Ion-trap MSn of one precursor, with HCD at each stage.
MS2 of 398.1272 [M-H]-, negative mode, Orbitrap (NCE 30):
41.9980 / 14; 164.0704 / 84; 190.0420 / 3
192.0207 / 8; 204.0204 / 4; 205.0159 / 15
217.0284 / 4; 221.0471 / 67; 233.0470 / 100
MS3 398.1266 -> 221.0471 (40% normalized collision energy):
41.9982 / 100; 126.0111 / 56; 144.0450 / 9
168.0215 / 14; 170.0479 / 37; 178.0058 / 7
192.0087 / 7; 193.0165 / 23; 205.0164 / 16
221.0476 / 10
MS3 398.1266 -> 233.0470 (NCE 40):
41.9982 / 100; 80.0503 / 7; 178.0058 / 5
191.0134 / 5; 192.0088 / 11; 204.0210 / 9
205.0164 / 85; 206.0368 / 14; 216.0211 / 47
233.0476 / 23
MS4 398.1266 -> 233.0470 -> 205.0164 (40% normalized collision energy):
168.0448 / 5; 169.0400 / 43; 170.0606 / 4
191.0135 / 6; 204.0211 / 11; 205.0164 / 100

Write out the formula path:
C21H21ClN3O3- -(C10H11NO2)-> C11H10ClN2O-
C21H21ClN3O3- -(C9H11NO2)-> C12H10ClN2O- -(C2H4)-> C10H6ClN2O-
Q: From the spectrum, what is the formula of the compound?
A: C21H22ClN3O3
Q: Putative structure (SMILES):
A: Clc1cccc2c1NC1(CCN(C(=O)c3ccc(OCC)cc3)CC1)NC2=O
Q: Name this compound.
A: 8'-CHLORO-1-(4-ETHOXYBENZOYL)-3',4'-DIHYDRO-1'H-SPIRO[PIPERIDINE-4,2'-QUINAZOLIN]-4'-ONE
